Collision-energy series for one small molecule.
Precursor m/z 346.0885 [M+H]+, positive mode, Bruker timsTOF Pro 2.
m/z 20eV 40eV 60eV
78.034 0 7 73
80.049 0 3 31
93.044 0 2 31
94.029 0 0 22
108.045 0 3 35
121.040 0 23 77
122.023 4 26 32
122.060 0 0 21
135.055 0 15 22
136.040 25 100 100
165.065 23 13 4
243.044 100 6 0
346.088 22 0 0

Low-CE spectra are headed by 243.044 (C9H11N2O4S+); high-CE spectra are headed by 136.040 (C7H6NO2+).
FRAGMENTS: 243.044 C9H11N2O4S+, 165.065 C8H9N2O2+, 136.040 C7H6NO2+, 135.055 C7H7N2O+, 122.023 C6H4NO2+, 121.040 C6H5N2O+, 108.045 C6H6NO+, 94.029 C5H4NO+
FORMULA: C13H19N3O4S2
SMILES: COc1ncccc1C(=O)NCCS(=O)(=O)N1CCSCC1
